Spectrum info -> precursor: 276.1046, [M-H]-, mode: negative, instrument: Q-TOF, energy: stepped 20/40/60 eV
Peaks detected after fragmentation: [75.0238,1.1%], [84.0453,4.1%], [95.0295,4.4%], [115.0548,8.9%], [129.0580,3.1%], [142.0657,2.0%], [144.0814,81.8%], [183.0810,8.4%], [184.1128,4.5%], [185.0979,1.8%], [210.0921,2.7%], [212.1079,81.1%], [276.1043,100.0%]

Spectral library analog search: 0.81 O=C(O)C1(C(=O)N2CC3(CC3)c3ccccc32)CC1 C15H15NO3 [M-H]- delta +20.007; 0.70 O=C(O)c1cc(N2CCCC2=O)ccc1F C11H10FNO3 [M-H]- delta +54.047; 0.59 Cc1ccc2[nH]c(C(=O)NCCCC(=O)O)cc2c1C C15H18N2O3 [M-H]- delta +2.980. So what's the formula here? C15H16FNO3. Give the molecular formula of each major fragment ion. 212.1079 C14H14NO-, 184.1128 C13H14N-, 144.0814 C10H10N-, 115.0548 C9H7-, 95.0295 C6H4F-. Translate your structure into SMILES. O=C(O)C1(C(=O)NCC2(c3ccccc3F)CC2)CC1.
